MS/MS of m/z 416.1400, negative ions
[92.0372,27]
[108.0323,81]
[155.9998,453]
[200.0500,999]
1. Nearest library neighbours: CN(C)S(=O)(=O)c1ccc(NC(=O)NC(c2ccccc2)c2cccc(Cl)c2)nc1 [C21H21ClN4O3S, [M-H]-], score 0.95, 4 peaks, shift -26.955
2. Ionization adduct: [M-H]-
3. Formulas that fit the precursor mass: C18H31Cl2F2NOS (+0.3 ppm), C19H23N5O4S (+0.5 ppm), C21H25Cl2N5 (-3.4 ppm), C24H20FN3O3 (-3.8 ppm); 157 CHNOPSFCl formulas within 10 ppm
4. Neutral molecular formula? C19H23N5O4S
5. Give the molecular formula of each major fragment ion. 200.0500 C7H10N3O2S-
6. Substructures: lactam; sulfonamide; urea; benzene ring; pyridine
7. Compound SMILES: N(C(=O)N1CCNC(=O)CC1c1ccccc1)c1ccc(S(=O)(=O)N(C)C)cn1
8. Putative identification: N-[5-(dimethylsulfamoyl)pyridin-2-yl]-5-oxo-7-phenyl-1,4-diazepane-1-carboxamide
9. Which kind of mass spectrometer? Bruker timsTOF Pro 2
10. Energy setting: 40 eV
11. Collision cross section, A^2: 205.4
